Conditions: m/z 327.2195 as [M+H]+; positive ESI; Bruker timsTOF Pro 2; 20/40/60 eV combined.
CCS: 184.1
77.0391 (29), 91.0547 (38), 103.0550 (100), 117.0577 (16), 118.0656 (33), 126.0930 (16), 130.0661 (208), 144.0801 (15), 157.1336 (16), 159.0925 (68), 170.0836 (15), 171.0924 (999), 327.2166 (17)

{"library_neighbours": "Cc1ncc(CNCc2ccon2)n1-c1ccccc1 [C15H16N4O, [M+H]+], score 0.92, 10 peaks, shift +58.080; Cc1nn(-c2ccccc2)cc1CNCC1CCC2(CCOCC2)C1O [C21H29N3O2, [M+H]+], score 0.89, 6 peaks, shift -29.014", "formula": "C19H26N4O", "smiles": "C1OC(CNCc2cnc(C)n2-c2ccccc2)CN2CCCC12"}
